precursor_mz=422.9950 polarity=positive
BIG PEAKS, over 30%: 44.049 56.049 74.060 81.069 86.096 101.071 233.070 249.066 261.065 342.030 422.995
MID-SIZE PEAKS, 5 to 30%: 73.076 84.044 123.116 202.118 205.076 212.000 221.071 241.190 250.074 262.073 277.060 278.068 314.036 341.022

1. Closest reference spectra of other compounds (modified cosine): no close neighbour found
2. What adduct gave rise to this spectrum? [M+H]+
3. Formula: C16H10N2O8S2
4. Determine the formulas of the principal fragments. 342.030 C16H10N2O5S+, 262.073 C16H10N2O2+, 261.065 C16H9N2O2+, 233.070 C15H9N2O+, 212.000 C8H6NO4S+
5. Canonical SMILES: O=C1C(c2[nH]c3ccc(S(=O)(=O)O)cc3c2O)=Nc2ccc(S(=O)(=O)O)cc21
6. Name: Indigotindisulfonic acid
7. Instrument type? Orbitrap ID-X
8. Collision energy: merged NCE 20/45/60
